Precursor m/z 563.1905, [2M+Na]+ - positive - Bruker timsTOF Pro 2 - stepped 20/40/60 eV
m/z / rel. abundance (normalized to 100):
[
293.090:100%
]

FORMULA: C15H14N2O3
FRAGMENTS: 293.090 C15H14N2NaO3+
